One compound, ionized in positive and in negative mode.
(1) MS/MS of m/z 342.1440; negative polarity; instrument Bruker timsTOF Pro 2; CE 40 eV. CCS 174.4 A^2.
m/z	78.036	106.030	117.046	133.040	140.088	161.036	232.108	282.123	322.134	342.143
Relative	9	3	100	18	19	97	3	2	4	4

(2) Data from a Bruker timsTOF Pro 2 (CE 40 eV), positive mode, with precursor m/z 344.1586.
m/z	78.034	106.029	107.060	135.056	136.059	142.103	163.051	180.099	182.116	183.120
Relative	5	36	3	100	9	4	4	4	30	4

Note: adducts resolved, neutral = 343.1513 from 342.1440 as [M-H]-; 343.1513 from 344.1586 as [M+H]+.
State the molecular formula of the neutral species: C16H20F3N3O2. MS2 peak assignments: from the [M-H]- precursor, 161.036 C8H5N2O2-; 140.088 C8H11FN-; 133.040 C7H5N2O-; 117.046 C7H5N2-. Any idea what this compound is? N-{2-[3,3-dimethyl-4-(trifluoromethyl)piperidin-1-yl]-2-oxoethyl}pyridine-3-carboxamide. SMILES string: CC1(C)CN(C(=O)CNC(=O)c2cccnc2)CCC1C(F)(F)F.
